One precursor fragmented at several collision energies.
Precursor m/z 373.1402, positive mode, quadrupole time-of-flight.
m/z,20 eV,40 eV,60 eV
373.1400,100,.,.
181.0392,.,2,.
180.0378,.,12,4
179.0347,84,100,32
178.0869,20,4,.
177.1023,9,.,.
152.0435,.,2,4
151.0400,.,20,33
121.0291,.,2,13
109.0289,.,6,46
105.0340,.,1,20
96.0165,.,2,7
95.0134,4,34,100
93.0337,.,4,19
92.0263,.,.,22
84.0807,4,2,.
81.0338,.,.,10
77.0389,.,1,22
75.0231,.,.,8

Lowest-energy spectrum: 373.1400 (C19H21N2O6+) on top. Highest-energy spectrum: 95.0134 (C5H3O2+) on top.
1. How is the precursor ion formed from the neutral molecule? [M+H]+
2. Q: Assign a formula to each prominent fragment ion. 179.0347 C9H7O4+; 178.0869 C10H12NO2+; 151.0400 C8H7O3+; 121.0291 C7H5O2+; 109.0289 C6H5O2+; 105.0340 C7H5O+; 95.0134 C5H3O2+; 93.0337 C6H5O+
3. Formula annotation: C19H20N2O6
4. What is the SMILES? O=C(O)COc1cccc(C(=O)NC2CCN(C(=O)c3ccoc3)CC2)c1
